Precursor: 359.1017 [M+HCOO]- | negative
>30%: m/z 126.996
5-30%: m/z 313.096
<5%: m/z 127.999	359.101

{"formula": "C14H19ClN2O4", "groups": "alcohol; urea; benzene ring; morpholine; aryl chloride", "smiles": "O=C(NCCOc1cccc(Cl)c1)N1CCOC(CO)C1", "instrument": "Bruker timsTOF Pro 2", "collision_energy": "20 eV", "ccs": "183.3"}
